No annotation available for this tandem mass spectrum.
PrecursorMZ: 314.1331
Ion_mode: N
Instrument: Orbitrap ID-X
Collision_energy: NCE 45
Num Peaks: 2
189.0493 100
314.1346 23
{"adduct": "[M-H]-", "formula": "C17H21N3OS", "smiles": "O=C(CCC1CCNC1)Nc1ccc2nc(C3CC3)sc2c1"}
